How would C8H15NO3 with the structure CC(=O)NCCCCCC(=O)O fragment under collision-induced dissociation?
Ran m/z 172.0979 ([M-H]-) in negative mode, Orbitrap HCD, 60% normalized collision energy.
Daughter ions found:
Tall (above 30% of base peak): [41.9981,58.0294,80.0501,82.0658]
